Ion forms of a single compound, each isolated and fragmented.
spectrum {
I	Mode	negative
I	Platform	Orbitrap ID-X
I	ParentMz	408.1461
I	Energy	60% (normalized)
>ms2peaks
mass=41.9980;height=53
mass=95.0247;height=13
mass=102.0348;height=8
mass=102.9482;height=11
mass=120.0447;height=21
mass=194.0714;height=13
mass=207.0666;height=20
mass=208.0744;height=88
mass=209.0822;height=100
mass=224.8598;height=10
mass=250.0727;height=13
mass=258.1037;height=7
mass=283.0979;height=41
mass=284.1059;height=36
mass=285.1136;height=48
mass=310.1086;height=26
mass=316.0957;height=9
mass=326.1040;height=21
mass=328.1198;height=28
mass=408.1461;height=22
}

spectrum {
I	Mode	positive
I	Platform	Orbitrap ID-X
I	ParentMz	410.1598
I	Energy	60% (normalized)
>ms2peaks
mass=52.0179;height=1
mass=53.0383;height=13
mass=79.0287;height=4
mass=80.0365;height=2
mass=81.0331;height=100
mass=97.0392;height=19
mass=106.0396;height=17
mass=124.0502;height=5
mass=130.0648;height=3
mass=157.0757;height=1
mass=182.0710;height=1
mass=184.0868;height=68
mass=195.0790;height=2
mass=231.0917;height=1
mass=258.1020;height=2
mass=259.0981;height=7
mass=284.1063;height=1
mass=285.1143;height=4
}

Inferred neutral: 409.1534 from 408.1461 as [M-H]-; 409.1525 from 410.1598 as [M+H]+
Predicted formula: C24H19N5O2
Which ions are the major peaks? from the [M-H]- precursor, 285.1136 C18H13N4-, 283.0979 C18H11N4-, 209.0822 C12H9N4-, 208.0744 C12H8N4-, 41.9980 CNO-
Connectivity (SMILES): O=C(NCc1ccco1)c1cccc(Nc2c(-c3ccccc3)nc3cnccn23)c1
Identity: N-[(FURAN-2-YL)METHYL]-3-({2-PHENYLIMIDAZO[1,2-A]PYRAZIN-3-YL}AMINO)BENZAMIDE
